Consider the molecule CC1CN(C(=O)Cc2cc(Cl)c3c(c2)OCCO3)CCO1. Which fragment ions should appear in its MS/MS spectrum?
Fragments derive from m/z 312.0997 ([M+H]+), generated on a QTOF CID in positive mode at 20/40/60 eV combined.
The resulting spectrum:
strong (>30%): 102.0919 [C5H12NO+] 183.0210 [C9H8ClO2+] 312.1000 [C15H19ClNO4+]
medium (5-30%): 75.0230 [C6H3+] 84.0806 [C5H10N+] 91.0545 [C7H7+] 111.0003 [C6H4Cl+] 155.0263 [C8H8ClO+] 157.0056 [C7H6ClO2+] 165.0107 [C9H6ClO+]
weak (<5%): 138.9950 [C7H4ClO+] 198.0667 [C10H13ClNO+]
Collision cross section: 173.6
